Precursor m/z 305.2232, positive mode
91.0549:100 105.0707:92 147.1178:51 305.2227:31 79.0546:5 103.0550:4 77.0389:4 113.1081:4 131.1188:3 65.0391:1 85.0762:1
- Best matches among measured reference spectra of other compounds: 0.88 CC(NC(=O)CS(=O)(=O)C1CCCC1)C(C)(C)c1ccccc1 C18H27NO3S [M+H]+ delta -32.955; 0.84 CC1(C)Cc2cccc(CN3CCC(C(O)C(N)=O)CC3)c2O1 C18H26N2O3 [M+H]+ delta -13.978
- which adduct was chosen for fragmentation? [M+H]+
- Formula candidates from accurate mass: C11H28N8S (+0.5 ppm), C15H29FN2O3 (-1.0 ppm), C16H33O3P (-2.7 ppm), C18H28N2O2 (+2.8 ppm), C17H33ClO2 (-3.2 ppm); 9 CHNOPSFCl formulas within 10 ppm
- Formula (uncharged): C18H28N2O2
- Key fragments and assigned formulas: 147.1178 C11H15+, 79.0546 C6H7+, 77.0389 C6H5+
- Lost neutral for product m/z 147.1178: C7H14N2O2
- Please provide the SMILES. CCC(CC)(C(=O)N1CCNC(CCO)C1)c1ccccc1
- Which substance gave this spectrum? 2-ethyl-1-[3-(2-hydroxyethyl)piperazin-1-yl]-2-phenylbutan-1-one
- Instrument: Bruker timsTOF Pro 2
- Which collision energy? 20/40/60 eV combined
- CCS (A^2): 174.5
